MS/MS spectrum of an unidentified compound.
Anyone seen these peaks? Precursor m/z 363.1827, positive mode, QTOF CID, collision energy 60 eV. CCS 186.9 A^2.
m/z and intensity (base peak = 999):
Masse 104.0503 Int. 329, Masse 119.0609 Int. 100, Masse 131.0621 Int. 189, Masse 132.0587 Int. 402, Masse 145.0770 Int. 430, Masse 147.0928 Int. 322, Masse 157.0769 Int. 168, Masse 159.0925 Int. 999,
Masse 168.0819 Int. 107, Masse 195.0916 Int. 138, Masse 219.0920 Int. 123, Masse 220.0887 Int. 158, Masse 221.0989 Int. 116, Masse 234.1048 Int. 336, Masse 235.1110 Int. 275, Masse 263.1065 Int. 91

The [M+H]+ assignment implies a neutral mass of 363.1827 - 1.0073 = 362.1754 Da.
Within 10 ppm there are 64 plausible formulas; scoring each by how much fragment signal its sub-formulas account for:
C18H23FN4O3 0.0 ppm, 89%
C14H22N10S +1.3 ppm, 85%
C19H27N2O3P -1.4 ppm, 86%
C21H22N4O2 +3.2 ppm, 100%
C16H23ClN8 +5.5 ppm, 87%
Of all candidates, C21H22N4O2 explains the product ions best (+3.2 ppm, RDBE 13).
Top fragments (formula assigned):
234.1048 C15H12N3+, loss of C6H11NO2
159.0925 C10H11N2+, loss of C11H12N2O2
147.0928 C9H11N2+, loss of C12H12N2O2
145.0770 C9H9N2+, loss of C12H14N2O2
132.0587 C9H8O+, loss of C12H15N4O
131.0621 C8H7N2+, loss of C13H16N2O2
104.0503 C7H6N+, loss of C14H17N3O2
Cleaved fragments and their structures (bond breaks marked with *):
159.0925 *Cn1c(CC)nc2ccccc21
147.0928 *n1c(CC)nc2ccccc21
145.0770 *n1c(CC)nc2ccccc21
Conclusion: N-cyclopropyl-3-[2-(2-ethyl-1H-1,3-benzodiazol-1-yl)acetamido]benzamide, C21H22N4O2, c1(C(=O)NC2CC2)cccc(NC(=O)Cn2c(CC)nc3ccccc32)c1.
